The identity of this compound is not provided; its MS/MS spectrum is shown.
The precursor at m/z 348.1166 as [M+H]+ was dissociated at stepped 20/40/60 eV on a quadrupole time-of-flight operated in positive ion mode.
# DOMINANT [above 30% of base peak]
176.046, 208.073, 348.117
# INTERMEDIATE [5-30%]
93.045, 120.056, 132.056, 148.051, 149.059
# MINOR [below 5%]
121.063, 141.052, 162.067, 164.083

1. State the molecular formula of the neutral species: C17H15F2N3O3
2. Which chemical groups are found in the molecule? ester, methoxy, benzene ring, pyridine, pyrazole, aryl fluoride
3. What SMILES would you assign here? COc1c(C(=O)OCCc2ccc(F)c(F)c2)cnc2c1cnn2C
